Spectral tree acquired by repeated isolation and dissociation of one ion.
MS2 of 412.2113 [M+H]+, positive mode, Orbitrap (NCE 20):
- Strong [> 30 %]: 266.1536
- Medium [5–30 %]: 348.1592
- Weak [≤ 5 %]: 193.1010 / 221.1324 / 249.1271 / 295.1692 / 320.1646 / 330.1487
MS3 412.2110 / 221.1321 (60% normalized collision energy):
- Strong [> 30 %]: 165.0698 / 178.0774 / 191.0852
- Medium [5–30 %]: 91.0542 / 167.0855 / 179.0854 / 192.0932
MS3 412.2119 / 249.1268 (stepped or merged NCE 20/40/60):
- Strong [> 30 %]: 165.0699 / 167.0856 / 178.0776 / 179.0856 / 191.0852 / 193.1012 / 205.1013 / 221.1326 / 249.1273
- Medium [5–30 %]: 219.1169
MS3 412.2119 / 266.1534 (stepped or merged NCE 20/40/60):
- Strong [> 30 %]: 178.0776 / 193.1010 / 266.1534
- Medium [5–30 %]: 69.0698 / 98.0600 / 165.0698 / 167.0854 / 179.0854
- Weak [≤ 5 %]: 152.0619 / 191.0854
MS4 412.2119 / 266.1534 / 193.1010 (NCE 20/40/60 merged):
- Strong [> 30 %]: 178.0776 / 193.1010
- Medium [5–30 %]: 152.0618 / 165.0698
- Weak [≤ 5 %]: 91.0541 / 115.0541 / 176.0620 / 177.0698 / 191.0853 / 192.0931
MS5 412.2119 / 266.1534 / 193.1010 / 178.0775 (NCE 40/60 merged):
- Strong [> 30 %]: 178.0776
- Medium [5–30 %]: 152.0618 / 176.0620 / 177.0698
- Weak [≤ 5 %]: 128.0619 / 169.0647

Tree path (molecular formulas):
C24H30NO5+, minus C7H13NO5 gives C17H17+
C24H30NO5+, minus C6H13NO4 gives C18H17O+
C24H30NO5+, minus C6H10O4 gives C18H20NO+, minus C3H7NO gives C15H13+, minus CH3 gives C14H10+
FORMULA: C24H29NO5
NAME: Sacubitril
SMILES: CCOC(=O)C(C)CC(Cc1ccc(-c2ccccc2)cc1)NC(=O)CCC(=O)O
